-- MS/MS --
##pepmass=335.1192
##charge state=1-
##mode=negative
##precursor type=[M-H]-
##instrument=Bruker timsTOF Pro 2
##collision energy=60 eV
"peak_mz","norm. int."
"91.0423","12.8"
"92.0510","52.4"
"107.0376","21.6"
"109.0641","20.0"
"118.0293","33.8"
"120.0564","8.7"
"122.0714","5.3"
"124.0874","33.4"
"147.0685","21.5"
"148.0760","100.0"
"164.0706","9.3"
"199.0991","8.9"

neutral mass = 336.1256
precursor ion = C15H19N4O3S-
fragments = 148.0760 C9H10NO-, 124.0874 C6H10N3-, 122.0714 C6H8N3-, 118.0293 C7H4NO-, 92.0510 C6H6N-
formula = C15H20N4O3S
rdbe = 8
groups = amide, aniline nitrogen, sulfonamide, benzene ring, pyrazole
smiles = CCC(=O)Nc1ccc(S(=O)(=O)Nc2c(C)c(C)nn2C)cc1
